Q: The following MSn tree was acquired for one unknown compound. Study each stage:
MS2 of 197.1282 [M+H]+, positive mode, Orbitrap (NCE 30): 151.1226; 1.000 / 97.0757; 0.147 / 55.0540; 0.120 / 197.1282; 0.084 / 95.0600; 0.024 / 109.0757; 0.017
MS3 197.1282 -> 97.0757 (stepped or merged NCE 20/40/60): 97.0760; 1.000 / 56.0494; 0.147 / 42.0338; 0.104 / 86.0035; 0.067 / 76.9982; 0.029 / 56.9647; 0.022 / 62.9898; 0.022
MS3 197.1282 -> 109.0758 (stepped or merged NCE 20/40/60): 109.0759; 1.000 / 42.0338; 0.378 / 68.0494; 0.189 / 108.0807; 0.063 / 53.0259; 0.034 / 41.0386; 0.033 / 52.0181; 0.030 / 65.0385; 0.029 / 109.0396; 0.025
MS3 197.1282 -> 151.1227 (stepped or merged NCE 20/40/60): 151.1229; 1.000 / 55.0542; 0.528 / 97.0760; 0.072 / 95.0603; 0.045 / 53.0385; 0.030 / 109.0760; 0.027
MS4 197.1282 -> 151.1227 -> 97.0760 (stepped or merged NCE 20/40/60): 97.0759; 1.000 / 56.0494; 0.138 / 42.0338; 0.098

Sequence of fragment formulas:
C10H17N2O2+ -(C5H8O2)-> C5H9N2+
C10H17N2O2+ -(C4H8O2)-> C6H9N2+
C10H17N2O2+ -(CH2O2)-> C9H15N2+ -(C4H6)-> C5H9N2+
FORMULA: C10H16N2O2
SMILES: Cc1cc(C)n(C(C(=O)O)C(C)C)n1
